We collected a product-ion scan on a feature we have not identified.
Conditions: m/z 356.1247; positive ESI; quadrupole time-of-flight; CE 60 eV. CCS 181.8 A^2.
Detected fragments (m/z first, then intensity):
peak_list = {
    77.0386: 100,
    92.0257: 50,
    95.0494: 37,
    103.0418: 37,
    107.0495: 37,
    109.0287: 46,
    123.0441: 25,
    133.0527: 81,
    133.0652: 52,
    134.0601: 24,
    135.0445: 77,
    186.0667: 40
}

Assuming [M+H]+, what neutral mass results? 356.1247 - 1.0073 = 355.1174 Da.
formula_candidates=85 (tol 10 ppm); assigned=C18H17N3O5; error=+1.7 ppm; rdbe=12
Main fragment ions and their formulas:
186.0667 C10H8N3O+, loss of C8H10O4
135.0445 C8H7O2+, loss of C10H11N3O3
133.0527 C8H7NO+, loss of C10H11N2O4
123.0441 C7H7O2+, loss of C11H11N3O3
109.0287 C6H5O2+, loss of C12H13N3O3
107.0495 C7H7O+, loss of C11H11N3O4
103.0418 C7H5N+, loss of C11H13N2O5
95.0494 C6H7O+, loss of C12H11N3O4
77.0386 C6H5+, loss of C12H13N3O5; phenyl
Which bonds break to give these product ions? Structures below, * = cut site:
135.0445 *COc1ccc(OC)cc1
123.0441 *Oc1ccc(OC)cc1
109.0287 *Oc1ccc(O*)cc1
Best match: COc1ccc(OCC(=O)Nc2nonc2-c2ccc(OC)cc2)cc1 [C18H17N3O5]
